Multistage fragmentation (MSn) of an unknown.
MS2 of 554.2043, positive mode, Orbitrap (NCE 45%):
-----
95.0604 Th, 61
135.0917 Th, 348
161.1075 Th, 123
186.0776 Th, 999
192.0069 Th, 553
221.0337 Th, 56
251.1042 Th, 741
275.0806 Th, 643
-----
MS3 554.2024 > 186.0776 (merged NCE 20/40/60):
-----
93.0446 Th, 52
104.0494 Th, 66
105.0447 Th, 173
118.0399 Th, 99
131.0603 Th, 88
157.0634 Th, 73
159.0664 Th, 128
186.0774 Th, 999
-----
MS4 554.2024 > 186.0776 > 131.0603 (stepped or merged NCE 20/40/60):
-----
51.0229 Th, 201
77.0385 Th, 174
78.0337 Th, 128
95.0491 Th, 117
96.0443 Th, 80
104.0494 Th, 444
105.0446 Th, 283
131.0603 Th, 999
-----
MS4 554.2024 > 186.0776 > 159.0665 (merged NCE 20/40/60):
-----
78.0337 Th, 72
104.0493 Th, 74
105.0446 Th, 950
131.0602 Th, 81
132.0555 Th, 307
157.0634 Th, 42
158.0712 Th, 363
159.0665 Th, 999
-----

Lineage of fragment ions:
C26H24F4N9O+ -(C17H16F4N4O)-> C9H8N5+ -(CHN3)-> C8H7N2+
C26H24F4N9O+ -(C17H16F4N4O)-> C9H8N5+ -(CHN)-> C8H7N4+
ADDUCT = [M+H]+
FORMULA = C26H23F4N9O
SMILES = N#CCC1(n2cc(-c3ncnc4[nH]ccc34)cn2)CN(C2CCN(C(=O)c3ccnc(C(F)(F)F)c3F)CC2)C1
NAME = Itacitinib
